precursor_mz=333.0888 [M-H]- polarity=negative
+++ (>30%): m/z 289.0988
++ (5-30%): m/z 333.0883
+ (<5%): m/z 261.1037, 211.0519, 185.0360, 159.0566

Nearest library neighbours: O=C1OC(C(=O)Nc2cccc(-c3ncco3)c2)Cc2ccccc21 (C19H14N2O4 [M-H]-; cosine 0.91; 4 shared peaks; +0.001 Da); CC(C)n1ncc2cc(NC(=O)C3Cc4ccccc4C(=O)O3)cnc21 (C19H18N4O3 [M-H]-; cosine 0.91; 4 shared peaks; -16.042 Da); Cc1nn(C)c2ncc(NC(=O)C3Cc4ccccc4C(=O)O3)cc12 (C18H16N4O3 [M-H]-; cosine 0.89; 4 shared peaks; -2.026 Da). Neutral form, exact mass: 334.0954. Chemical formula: C19H14N2O4. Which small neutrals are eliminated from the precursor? CO2 (carbon dioxide) to 289.0988. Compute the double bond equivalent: 14. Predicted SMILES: O=C1OC(C(=O)Nc2cccc(-c3cnco3)c2)Cc2ccccc21. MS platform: Bruker timsTOF Pro 2. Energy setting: 20 eV. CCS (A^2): 179.6.
